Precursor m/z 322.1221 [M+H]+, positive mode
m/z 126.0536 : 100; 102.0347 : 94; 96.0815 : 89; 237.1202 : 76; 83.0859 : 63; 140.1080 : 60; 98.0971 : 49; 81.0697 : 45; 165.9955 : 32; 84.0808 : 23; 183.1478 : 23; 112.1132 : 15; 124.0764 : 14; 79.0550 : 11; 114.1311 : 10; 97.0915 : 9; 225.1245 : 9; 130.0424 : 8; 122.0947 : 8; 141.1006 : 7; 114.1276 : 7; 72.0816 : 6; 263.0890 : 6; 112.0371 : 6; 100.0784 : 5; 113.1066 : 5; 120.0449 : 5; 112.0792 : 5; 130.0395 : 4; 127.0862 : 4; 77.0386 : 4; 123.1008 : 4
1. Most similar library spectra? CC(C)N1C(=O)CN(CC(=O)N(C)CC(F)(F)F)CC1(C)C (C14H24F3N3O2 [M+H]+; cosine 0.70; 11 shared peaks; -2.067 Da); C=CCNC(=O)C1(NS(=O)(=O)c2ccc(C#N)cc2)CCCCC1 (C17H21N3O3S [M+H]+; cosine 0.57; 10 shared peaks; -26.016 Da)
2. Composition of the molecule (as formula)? C15H19N3O3S
3. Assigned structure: CNC(=O)C1(NS(=O)(=O)c2ccc(C#N)cc2)CCCCC1
4. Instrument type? Bruker timsTOF Pro 2
5. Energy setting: 40 eV
6. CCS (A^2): 174.7
